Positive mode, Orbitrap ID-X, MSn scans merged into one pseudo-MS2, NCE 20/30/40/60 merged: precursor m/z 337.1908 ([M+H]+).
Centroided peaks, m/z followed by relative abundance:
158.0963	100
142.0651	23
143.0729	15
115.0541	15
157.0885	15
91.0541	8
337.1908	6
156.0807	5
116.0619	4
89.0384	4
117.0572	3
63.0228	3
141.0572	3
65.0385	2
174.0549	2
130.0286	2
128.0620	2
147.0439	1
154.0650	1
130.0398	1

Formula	C21H24N2O2
Diagnostic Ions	91.0541 = benzyl/tropylium
Groups	amide, benzene ring, indole
Smiles	CCOc1ccc(CC(=O)NCc2ccc3c(c2)cc(C)n3C)cc1
